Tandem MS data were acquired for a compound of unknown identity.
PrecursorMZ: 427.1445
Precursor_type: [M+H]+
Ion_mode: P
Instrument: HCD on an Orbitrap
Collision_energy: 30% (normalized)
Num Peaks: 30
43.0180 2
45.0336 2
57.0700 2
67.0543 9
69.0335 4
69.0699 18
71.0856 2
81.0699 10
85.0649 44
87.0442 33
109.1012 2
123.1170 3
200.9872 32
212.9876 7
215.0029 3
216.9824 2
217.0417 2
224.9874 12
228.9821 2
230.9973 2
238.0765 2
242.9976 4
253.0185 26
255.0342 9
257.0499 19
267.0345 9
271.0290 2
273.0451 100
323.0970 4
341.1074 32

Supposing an [M+H]+ ion, M works out to 427.1445 - 1.0073 = 426.1372 Da.
There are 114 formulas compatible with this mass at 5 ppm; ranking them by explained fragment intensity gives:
C16H25F2N2O7P +1.1 ppm, 100%
C22H28Cl2O4 +1.8 ppm, 100%
C15H27ClF4N2O3S +1.2 ppm, 96%
C14H27F4N2O4PS +1.6 ppm, 94%
C14H28ClN6O3PS +0.6 ppm, 92%
Result: C22H28Cl2O4 (+1.8 ppm, RDBE 8). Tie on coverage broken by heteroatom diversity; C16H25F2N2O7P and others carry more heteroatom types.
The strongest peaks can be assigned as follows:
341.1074 C18H23Cl2O2+, loss of C4H6O2
273.0451 C13H15Cl2O2+, loss of C9H14O2
253.0185 C13H11Cl2O+, loss of C9H18O3
200.9872 C9H7Cl2O+, loss of C13H22O3
87.0442 C4H7O2+, loss of C18H22Cl2O2
Bond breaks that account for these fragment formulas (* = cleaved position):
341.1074 *Oc1cc2c(c(Cl)c1Cl)C(=O)C(CCCC)(C1CCCC1)C2
273.0451 *Oc1cc2c(c(Cl)c1Cl)C(=O)C(*)(CCCC)C2
253.0185 *c1cc2c(c(Cl)c1Cl)C(=O)C(*)(CCCC)C2
87.0442 *CCCC(=O)O
Compound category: Indanones
The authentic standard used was DCPIB, C22H28Cl2O4, SMILES CCCCC1(C2CCCC2)Cc2cc(OCCCC(=O)O)c(Cl)c(Cl)c2C1=O.
